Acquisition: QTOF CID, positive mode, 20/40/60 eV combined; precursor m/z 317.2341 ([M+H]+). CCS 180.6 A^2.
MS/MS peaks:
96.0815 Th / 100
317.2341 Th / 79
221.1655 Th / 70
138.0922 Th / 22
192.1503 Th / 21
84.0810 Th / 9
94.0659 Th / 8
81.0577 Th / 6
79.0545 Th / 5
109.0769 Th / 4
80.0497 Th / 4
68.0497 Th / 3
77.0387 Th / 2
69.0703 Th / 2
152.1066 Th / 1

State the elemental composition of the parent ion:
C18H29N4O+
Peak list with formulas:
221.1655 C13H21N2O+, 192.1503 C11H18N3+, 138.0922 C8H12NO+, 96.0815 C6H10N+, 94.0659 C6H8N+, 84.0810 C5H10N+, 81.0577 C5H7N+, 79.0545 C6H7+
Propose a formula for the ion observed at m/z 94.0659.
C6H8N+
Chemical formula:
C18H28N4O
Substructures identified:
tertiary amine; pyrrolidine; pyrazole
What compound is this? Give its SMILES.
Cc1cc(C)n(CC2CCCN2Cc2ncc(C(C)(C)C)o2)n1
